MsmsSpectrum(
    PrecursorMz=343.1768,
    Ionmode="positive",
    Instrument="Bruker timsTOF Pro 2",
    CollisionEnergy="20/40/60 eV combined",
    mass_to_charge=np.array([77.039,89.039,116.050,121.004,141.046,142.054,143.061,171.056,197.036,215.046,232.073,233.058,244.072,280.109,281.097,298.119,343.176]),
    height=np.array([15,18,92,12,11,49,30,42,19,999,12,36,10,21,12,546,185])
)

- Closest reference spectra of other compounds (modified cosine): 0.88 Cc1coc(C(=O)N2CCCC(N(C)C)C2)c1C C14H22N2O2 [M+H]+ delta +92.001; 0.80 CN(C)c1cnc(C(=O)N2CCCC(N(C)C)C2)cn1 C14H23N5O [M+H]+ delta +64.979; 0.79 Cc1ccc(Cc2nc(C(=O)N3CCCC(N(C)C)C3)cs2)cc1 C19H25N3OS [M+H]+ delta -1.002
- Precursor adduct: [M+H]+
- Exact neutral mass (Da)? 342.1692
- Elemental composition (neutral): C18H22N4O3
- Determine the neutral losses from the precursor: C2H7N (dimethylamine or ethylamine) to 298.119
- Which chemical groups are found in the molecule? carboxylic acid; amide; tertiary amine; benzene ring; pyrazole
- Propose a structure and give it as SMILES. CN(C)C(CNC(=O)c1cc(C(=O)O)n(-c2ccccc2)n1)C1CC1
